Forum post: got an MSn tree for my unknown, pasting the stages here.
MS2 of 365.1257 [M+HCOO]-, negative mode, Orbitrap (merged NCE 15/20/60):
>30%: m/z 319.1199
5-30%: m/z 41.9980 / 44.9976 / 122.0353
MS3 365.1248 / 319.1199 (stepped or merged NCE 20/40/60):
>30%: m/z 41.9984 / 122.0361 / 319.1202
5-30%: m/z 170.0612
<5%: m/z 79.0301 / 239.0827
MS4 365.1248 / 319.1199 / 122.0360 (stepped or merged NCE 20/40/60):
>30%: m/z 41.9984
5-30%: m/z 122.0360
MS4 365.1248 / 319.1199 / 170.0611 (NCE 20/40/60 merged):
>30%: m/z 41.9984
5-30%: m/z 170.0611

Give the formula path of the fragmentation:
C19H17N4O4-, minus CH2O2 gives C18H15N4O2-, minus C13H11NO gives C5H4N3O-
C19H17N4O4-, minus CH2O2 gives C18H15N4O2-, minus C7H7N3O gives C11H8NO-
Best-fit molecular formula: C18H16N4O2. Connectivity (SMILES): O=C(NCCNC(=O)c1cnccn1)c1ccc2ccccc2c1.
